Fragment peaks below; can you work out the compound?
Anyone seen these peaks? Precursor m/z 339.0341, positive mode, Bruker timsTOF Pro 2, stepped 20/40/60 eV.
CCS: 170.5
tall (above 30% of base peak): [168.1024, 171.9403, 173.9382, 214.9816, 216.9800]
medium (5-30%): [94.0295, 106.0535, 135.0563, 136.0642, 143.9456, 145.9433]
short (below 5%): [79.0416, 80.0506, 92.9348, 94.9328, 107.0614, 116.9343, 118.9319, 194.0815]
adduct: [M+H]+
neutral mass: 338.0266
precursor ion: C14H16BrN2O3+
fragments: 214.9816 C7H8BrN2O+, 171.9403 C5H3BrNO+, 168.1024 C9H14NO2+, 143.9456 C4H3BrN+, 136.0642 C7H8N2O+
formula: C14H15BrN2O3
rdbe: 8
groups: amide; methoxy; benzene ring; aryl bromide
smiles: COc1ccccc1OCCNC(=O)c1cc(Br)c[nH]1
name: 4-bromo-N-[2-(2-methoxyphenoxy)ethyl]-1H-pyrrole-2-carboxamide
